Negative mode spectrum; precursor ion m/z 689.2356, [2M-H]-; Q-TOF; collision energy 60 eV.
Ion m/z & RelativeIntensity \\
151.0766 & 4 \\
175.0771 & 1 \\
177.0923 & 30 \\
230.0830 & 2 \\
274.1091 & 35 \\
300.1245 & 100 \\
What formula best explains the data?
C18H19NO6
Fragment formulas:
300.1245 C17H18NO4-, 274.1091 C15H16NO4-, 177.0923 C11H13O2-
Assigned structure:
CC(C)(C(=O)NCc1ccc(C(=O)O)o1)c1ccc2c(c1)OCCO2
